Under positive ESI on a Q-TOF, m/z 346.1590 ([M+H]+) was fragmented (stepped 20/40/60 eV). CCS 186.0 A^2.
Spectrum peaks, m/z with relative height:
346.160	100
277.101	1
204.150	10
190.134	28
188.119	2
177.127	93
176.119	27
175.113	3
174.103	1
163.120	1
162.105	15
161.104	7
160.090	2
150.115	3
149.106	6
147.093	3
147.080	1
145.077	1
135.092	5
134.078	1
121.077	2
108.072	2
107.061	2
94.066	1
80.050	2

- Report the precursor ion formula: C18H24N3O2S+
- Which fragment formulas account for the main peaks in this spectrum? 204.150 C12H18N3+; 190.134 C11H16N3+; 176.119 C10H14N3+
- Going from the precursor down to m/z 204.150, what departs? C6H6O2S
- Anyone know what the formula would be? C18H23N3O2S
- Top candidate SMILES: n1cc2c(nc1C(C)C)CN(CCS(=O)(=O)c1ccccc1)CC2
